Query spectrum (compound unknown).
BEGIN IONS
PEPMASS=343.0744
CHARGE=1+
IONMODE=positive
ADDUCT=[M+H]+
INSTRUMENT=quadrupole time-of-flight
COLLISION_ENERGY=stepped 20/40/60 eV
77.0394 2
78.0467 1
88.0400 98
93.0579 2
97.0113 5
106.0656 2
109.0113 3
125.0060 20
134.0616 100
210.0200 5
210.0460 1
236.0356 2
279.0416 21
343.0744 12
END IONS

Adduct [M+H]+ -> M = 343.0744 - 1.0073 = 342.0671 Da
formula_candidates=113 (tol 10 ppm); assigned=C12H14F4N2O3S; error=+2.9 ppm; rdbe=5
Proposed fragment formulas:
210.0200 C7H7F3NOS+, loss of C5H8FNO2
134.0616 C5H9FNO2+, loss of C7H6F3NOS
125.0060 C6H5OS+, loss of C6H10F4N2O2
88.0400 C3H6NO2+, loss of C9H9F4NOS
Portions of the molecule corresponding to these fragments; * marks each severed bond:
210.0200 *N=S(=O)(c1ccccc1)C(F)(F)F
134.0616 *CCNC(=O)OCCF
Output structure O=C(NCCN=S(=O)(c1ccccc1)C(F)(F)F)OCCF, formula C12H14F4N2O3S.
Record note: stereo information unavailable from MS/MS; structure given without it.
